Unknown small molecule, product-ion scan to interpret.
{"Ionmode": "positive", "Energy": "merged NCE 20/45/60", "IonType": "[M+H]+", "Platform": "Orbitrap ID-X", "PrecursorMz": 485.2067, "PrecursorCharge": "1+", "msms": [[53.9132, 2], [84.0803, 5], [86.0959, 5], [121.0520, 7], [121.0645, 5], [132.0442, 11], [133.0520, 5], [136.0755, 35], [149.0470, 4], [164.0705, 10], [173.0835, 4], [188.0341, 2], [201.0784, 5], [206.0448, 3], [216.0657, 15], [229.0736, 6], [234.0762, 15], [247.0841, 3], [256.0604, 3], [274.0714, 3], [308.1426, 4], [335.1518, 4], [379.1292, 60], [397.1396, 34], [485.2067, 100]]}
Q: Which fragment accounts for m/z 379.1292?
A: C21H19N2O5+
Q: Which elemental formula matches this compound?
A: C29H28N2O5
Q: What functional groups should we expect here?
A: amide, ketone, methoxy, benzene ring, pyridine
Q: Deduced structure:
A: CCOc1ccc2c(c1)c(=O)c(C(=O)c1ccc(CC)cc1)cn2CC(=O)Nc1ccccc1OC
